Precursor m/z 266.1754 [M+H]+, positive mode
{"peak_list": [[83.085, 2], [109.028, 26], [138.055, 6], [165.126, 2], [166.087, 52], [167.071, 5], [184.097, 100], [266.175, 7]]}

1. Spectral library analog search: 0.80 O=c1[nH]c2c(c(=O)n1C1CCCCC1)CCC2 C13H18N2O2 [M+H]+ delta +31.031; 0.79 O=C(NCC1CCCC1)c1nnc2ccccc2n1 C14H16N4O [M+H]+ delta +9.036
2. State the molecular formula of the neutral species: C15H23NO3
3. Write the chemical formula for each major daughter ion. 184.097 C9H14NO3+; 167.071 C9H11O3+; 166.087 C9H12NO2+; 138.055 C7H8NO2+; 109.028 C6H5O2+
4. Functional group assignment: amide; alcohol; furan
5. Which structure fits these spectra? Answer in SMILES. Cc1ccoc1C(=O)N(CCCO)C1CCCCC1
6. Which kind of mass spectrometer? Bruker timsTOF Pro 2
7. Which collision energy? 20 eV
8. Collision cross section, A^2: 160.6
